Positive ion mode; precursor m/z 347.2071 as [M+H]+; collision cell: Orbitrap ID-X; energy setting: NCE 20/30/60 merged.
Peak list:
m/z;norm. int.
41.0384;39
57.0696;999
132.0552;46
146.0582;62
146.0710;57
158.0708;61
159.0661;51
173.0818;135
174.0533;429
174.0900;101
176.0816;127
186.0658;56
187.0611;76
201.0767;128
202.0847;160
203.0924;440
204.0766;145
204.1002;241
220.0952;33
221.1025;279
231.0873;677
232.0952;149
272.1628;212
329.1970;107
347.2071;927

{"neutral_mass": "346.2005", "precursor_ion": "C18H27N4O3+", "fragments": "231.0873 C11H11N4O2+; 221.1025 C10H13N4O2+; 203.0924 C10H11N4O+; 174.0533 C8H6N4O+; 57.0696 C4H9+", "diagnostic_ions": "57.0696 = butyl cation", "formula": "C18H26N4O3", "rdbe": "8", "groups": "amide; aniline nitrogen; benzene ring; morpholine", "smiles": "CCCCC(CC)C(=O)Nc1ccc(N2CCOCC2)c2nonc12", "name": "2-ethyl-N-[7-(4-morpholinyl)-2,1,3-benzoxadiazol-4-yl]hexanamide"}
